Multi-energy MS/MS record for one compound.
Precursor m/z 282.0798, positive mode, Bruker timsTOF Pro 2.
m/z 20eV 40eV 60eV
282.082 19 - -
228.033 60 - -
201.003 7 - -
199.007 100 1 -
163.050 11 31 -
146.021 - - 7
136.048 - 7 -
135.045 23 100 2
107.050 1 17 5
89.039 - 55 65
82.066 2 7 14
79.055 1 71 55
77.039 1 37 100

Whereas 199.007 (C8H7O4S+) is the most intense fragment under gentle conditions, 77.039 (C6H5+) prevails under harsh ones.
Adduct: [M+H-CH3OH]+
Formula: C14H19NO5S
Smiles: COC1CCN(S(=O)(=O)c2ccc(CC(=O)O)cc2)CC1
